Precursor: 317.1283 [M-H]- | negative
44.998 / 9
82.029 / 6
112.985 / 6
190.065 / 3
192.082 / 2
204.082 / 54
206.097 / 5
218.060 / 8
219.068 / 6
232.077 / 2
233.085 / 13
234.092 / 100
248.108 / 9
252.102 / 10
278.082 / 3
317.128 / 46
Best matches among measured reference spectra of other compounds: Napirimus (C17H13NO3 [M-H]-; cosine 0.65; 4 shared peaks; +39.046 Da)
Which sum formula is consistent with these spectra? C20H18N2O2
PRECURSOR_FORMULA: C20H17N2O2-
Annotate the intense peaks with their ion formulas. 234.092 C16H12NO-, 233.085 C16H11NO-, 218.060 C15H8NO-, 204.082 C15H10N-, 82.029 C4H4NO-
Substructures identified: amide, methoxy, benzene ring, pyridine
Propose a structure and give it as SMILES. COc1cccc(-c2cc(C(=O)NC3CC3)c3ccccc3n2)c1
Instrument: Orbitrap ID-X, MSn scans merged into one pseudo-MS2
Collision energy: stepped or merged NCE 20/30/40/60
